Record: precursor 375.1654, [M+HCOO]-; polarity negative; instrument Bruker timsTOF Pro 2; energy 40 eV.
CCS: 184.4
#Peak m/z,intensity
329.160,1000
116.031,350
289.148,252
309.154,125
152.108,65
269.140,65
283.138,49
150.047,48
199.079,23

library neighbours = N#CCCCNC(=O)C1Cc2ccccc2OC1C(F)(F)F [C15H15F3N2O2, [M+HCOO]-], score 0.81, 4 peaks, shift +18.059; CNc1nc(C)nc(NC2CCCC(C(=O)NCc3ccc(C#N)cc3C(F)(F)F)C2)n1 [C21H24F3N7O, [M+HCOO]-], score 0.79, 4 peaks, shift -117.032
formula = C15H21F3N4O
groups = amide; trifluoromethyl
smiles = O=C(NCc1nnc2n1CCC(C(F)(F)F)C2)C1CCCCC1
